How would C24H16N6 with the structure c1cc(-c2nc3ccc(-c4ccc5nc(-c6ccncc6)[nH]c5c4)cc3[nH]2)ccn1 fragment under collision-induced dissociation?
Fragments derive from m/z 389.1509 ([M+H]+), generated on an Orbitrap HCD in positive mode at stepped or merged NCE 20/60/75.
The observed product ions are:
Abundant: 154.0651, 258.1027, 389.1509 [C24H17N6+]. Less abundant: 79.0416 [C5H5N+], 145.0648, 181.0762, 194.0716 [C12H8N3+], 195.0793 [C12H9N3+], 207.0791, 212.1069, 245.0948, 283.0982, 284.1060, 285.1139, 311.1165 [C19H13N5+]. Low abundance: 91.0540, 105.0447, 155.0603, 231.0914, 257.0945.
